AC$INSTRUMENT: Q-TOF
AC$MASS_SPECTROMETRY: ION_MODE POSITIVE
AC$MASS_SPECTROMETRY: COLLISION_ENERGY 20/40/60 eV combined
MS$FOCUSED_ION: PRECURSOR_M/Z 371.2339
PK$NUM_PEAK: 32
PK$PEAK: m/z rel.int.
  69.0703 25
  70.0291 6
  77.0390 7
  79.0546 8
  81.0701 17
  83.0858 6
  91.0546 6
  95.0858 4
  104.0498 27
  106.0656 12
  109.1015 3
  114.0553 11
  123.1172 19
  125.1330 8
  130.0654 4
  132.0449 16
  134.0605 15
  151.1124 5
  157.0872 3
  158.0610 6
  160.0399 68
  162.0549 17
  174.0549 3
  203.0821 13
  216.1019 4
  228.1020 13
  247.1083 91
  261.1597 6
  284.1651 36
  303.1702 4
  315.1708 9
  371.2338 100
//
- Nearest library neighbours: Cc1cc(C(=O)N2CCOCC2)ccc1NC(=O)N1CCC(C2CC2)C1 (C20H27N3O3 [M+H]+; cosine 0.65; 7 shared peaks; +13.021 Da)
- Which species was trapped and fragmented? [M+H]+
- Top-ranked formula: C22H30N2O3
- Tentative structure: CC(C)=CC1C(C(=O)Nc2cccc(C(=O)N3CCOCC3)c2C)C1(C)C
